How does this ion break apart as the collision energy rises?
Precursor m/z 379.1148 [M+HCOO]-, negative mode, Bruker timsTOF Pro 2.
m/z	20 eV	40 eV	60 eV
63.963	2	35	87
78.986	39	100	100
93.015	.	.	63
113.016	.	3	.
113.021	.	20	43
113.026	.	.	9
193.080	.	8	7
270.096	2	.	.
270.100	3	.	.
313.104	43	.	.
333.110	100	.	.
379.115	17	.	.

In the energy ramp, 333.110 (C14H19F2N2O3S-) starts as the base peak and 78.986 (CH3O2S-) ends as it.
Determine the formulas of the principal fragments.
333.110 C14H19F2N2O3S-; 113.021 C6H3F2-; 93.015 C6H2F-; 78.986 CH3O2S-; 63.963 O2S-
Formula:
C14H20F2N2O3S
Molecular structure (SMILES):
CCC(NC(=O)NCCCS(C)(=O)=O)c1cc(F)ccc1F
